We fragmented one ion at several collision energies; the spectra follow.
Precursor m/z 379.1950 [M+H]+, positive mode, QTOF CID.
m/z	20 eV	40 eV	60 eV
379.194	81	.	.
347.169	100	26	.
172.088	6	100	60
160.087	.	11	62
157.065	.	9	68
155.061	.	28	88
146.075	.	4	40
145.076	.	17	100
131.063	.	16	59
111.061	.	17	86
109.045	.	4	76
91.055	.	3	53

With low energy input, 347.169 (C18H21F2N4O+) is the prominent product ion; with high energy input, 145.076 (C9H9N2+) is.
1. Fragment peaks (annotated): 347.169 C18H21F2N4O+; 160.087 C9H10N3+; 145.076 C9H9N2+; 111.061 C7H8F+; 91.055 C7H7+
2. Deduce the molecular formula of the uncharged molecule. C19H24F2N4O2
3. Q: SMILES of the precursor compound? COC1(C(=O)Nc2cccc(Nc3cnn(C)c3)c2)CCC(C(F)F)CC1
